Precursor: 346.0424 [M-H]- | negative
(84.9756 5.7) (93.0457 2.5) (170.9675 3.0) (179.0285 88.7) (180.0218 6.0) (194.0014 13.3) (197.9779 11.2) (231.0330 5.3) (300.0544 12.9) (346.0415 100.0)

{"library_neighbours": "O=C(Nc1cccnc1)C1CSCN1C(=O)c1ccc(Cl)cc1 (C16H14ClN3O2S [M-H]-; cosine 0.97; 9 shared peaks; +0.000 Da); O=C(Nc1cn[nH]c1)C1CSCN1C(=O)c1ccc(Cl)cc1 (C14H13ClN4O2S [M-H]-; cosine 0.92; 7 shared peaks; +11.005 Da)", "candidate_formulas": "C16H14ClN3O2S (+0.4 ppm), C12H10ClN9S (+8.2 ppm), C13H18ClN3O2S2 (-9.3 ppm); 106 CHNOPSFCl formulas within 10 ppm", "formula": "C16H14ClN3O2S", "smiles": "O=C(Nc1ccncc1)C1CSCN1C(=O)c1ccc(Cl)cc1", "name": "3-(4-chlorobenzoyl)-N-(pyridin-4-yl)-1,3-thiazolidine-4-carboxamide", "instrument": "Bruker timsTOF Pro 2", "collision_energy": "20 eV", "ccs": "180.8"}
